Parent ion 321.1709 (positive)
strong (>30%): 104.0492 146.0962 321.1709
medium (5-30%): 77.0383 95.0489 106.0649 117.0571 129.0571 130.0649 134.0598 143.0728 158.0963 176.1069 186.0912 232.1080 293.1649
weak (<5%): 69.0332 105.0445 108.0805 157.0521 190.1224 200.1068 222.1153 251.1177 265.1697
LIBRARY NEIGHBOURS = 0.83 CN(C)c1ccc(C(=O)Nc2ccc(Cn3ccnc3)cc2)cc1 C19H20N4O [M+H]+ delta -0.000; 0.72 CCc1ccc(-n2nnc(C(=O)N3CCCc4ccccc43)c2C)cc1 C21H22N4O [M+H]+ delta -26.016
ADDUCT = [M+H]+
CANDIDATE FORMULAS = C19H20N4O (-0.3 ppm), C15H25FO6 (+0.3 ppm), C11H24N6O3S (+1.8 ppm), C12H17FN10 (+4.5 ppm), C8H23ClF2N8O (-4.7 ppm); 15 CHNOPSFCl formulas within 5 ppm
FORMULA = C19H20N4O
FRAGMENTS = 134.0598 C8H8NO+; 117.0571 C8H7N+; 104.0492 C7H6N+
SMILES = CCCc1c(C(=O)N(C)c2ccccc2)nnn1-c1ccccc1
NAME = N-methyl-N,1-diphenyl-5-propyl-1H-1,2,3-triazole-4-carboxamide
INSTRUMENT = Orbitrap ID-X
COLLISION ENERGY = merged NCE 15/20/60
